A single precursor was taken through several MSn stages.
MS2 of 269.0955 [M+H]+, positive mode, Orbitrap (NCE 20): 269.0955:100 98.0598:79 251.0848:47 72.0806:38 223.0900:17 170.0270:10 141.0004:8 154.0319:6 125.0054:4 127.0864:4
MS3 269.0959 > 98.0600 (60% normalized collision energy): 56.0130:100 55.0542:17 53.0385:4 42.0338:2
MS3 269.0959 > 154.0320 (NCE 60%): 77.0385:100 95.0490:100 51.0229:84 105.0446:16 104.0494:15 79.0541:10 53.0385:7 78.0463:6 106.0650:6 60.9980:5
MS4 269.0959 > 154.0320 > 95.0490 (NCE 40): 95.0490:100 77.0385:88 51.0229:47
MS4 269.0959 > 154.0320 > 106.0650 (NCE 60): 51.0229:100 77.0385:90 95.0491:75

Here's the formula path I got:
C12H17N2O3S+ -(C7H9NO2S)-> C5H8NO+
C12H17N2O3S+ -(C5H9NO2)-> C7H8NOS+ -(CHNS)-> C6H7O+
C12H17N2O3S+ -(C5H9NO2)-> C7H8NOS+ -(OS)-> C7H8N+
{"formula": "C12H16N2O3S", "smiles": "O=S(=O)(NCC(=O)N1CCCC1)c1ccccc1"}
